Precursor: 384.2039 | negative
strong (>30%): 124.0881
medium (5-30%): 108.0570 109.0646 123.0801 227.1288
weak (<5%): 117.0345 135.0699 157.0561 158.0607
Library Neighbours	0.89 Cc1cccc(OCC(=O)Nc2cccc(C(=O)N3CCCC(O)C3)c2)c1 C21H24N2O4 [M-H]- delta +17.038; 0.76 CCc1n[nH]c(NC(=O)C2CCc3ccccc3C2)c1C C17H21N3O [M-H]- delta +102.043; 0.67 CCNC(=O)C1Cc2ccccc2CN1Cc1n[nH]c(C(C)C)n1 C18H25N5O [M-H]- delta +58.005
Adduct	[M+HCOO]-
Neutral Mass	339.2059
Formula	C19H25N5O
Name	N-cyclopropyl-2-phenyl-2-[3-(propan-2-yl)-5H,6H,7H,8H-[1,2,4]triazolo[4,3-a]pyrazin-7-yl]acetamide
Smiles	CC(C)c1nnc2n1CCN(C(C(=O)NC1CC1)c1ccccc1)C2
Instrument	Bruker timsTOF Pro 2
Collision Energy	60 eV
Ccs	197.2
